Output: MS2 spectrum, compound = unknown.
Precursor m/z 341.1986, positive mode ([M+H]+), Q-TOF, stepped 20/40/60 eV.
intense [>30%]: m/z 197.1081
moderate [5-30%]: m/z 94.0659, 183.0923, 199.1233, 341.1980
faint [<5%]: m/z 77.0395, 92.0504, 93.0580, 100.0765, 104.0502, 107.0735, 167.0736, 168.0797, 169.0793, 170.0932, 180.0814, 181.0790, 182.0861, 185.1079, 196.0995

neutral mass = 340.1899
precursor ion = C19H25N4O2+
formula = C19H24N4O2
rdbe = 10
smiles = CC1OCCN(Cc2ccc(N(C)c3ccccc3)nc2)C1C(N)=O
